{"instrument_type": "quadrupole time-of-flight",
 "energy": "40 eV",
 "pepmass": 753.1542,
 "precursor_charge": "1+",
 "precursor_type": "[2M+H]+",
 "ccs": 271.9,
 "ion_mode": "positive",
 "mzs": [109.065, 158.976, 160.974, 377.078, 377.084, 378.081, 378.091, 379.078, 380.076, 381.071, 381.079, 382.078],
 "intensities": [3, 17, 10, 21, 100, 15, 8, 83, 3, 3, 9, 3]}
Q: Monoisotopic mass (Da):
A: 376.0745
Q: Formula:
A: C19H18Cl2N2O2
Q: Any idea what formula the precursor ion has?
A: C38H37Cl4N4O4+
Q: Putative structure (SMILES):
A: O=C(CC1C=CCC1)Nc1ccc(=O)n(Cc2ccc(Cl)c(Cl)c2)c1
